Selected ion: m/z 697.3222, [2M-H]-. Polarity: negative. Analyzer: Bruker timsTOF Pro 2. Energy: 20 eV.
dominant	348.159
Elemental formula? C18H19N7O. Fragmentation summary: 348.159 C18H18N7O-.
